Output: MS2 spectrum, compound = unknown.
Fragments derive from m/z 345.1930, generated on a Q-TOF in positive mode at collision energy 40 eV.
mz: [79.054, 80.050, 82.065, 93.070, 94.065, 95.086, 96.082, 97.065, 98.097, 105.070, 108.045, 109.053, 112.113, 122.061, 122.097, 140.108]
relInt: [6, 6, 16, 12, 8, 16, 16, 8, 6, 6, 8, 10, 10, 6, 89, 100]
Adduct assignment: [M+H]+. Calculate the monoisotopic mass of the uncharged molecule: 344.1848. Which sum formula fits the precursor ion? C18H25N4O3+. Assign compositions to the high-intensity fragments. 140.108 C8H14NO+; 122.097 C8H12N+; 95.086 C7H11+. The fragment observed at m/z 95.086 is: C7H11+. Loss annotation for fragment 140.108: C10H11N3O2. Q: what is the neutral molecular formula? C18H24N4O3. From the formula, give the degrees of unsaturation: 9. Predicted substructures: amide, secondary amine, benzene ring, piperidine. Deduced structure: Cc1noc(COc2ccc(NC(=O)CCC3CCNCC3)cc2)n1.
